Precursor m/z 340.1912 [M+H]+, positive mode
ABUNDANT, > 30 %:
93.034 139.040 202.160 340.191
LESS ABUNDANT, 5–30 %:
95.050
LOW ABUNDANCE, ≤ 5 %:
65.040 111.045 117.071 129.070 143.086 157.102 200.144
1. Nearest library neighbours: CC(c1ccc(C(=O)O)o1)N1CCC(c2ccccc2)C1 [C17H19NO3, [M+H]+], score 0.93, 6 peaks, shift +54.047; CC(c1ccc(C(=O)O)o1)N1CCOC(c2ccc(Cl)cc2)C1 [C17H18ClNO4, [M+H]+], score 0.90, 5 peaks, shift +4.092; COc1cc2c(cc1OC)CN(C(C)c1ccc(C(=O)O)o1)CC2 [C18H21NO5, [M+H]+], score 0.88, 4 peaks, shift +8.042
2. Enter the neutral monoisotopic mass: 339.1834
3. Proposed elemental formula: C21H25NO3
4. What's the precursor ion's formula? C21H26NO3+
5. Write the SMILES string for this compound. CC(c1ccc(C(=O)O)o1)N1CCC2(CCc3ccccc3C2)CC1
6. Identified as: 5-(1-{3,4-dihydro-1H-spiro[naphthalene-2,4'-piperidin]-1'-yl}ethyl)furan-2-carboxylic acid
7. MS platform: Bruker timsTOF Pro 2
8. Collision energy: 20/40/60 eV combined
9. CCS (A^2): 186.1
